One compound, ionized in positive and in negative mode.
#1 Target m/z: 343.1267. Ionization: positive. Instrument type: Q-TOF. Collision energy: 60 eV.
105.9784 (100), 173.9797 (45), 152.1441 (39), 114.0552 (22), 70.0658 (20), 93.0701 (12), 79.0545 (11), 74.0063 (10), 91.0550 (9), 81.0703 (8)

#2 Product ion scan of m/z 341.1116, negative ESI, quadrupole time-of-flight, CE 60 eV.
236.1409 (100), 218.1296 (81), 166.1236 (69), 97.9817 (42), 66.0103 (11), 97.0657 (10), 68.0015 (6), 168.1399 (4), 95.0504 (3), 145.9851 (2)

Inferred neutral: 342.1194 from 343.1267 as [M+H]+; 342.1189 from 341.1116 as [M-H]-
- Candidate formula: C14H22N4O2S2
- Label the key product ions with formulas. from the [M-H]- precursor, 168.1399 C10H18NO-, 166.1236 C10H16NO-, 97.9817 C2N3S-, 97.0657 C6H9O-, 68.0015 C2N2O-
- Structural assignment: CSc1nsc(NC(=O)N2CCCC2C2CCCCC2O)n1
